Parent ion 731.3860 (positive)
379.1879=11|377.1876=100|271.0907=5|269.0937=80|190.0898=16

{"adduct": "[2M+Na]+", "formula": "C18H30N2O3S", "precursor_ion": "C36H60N4NaO6S2+", "fragments": "190.0898 C8H16NO2S+", "rdbe": "5", "smiles": "C1N(C(=O)C2CCCCN2S(=O)(=O)CCC)C(C2CC2)C12CCC2", "instrument": "Bruker timsTOF Pro 2", "collision_energy": "60 eV", "ccs": "271.2"}
